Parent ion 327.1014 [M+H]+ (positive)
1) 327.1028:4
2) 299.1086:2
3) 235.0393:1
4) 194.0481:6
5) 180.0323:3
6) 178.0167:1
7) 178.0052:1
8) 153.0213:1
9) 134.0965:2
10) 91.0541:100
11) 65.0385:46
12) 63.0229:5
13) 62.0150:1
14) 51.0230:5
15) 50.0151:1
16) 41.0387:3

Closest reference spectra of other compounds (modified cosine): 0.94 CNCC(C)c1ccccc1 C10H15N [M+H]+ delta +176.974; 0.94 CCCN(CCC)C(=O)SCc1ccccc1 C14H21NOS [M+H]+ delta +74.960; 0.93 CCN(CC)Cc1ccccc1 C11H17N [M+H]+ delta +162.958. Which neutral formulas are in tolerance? C14H18N2O5S (+1.5 ppm), C17H15ClN4O (+2.1 ppm), C11H16F6O4 (-3.5 ppm); 40 CHNOPSFCl formulas within 5 ppm. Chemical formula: C17H15ClN4O. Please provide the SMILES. N#Cc1cnc(N2CCN(Cc3ccccc3)C(=O)C2)c(Cl)c1. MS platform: Orbitrap ID-X, MSn scans merged into one pseudo-MS2. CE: NCE 20/30/40/60 merged.
